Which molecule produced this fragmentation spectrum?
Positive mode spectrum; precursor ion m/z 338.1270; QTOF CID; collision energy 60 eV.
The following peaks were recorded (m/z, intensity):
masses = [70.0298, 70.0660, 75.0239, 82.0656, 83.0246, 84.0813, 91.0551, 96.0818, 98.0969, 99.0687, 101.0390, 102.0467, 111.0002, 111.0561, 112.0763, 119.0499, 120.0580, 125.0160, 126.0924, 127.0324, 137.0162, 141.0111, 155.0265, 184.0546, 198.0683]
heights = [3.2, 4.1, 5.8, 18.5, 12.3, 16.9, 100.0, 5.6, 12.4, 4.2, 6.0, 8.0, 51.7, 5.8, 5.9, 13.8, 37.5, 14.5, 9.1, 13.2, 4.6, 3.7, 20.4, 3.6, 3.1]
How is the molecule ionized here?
[M+H]+
Q: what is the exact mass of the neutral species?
337.1193
List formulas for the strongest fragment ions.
155.0265 C8H8ClO+; 111.0002 C6H4Cl+; 91.0551 C7H7+; 84.0813 C5H10N+; 82.0656 C5H8N+
The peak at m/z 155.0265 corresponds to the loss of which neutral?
C8H13N3O2
Diagnostic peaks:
125.0160 = chlorobenzyl
Determine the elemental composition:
C16H20ClN3O3
Q: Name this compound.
(2R,6R)-4-[2-(3-chlorophenoxy)ethyl]-2-methyl-6-(3-methyl-1,2,4-oxadiazol-5-yl)morpholine
SMILES:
Cc1noc(C2CN(CCOc3cccc(Cl)c3)CC(C)O2)n1
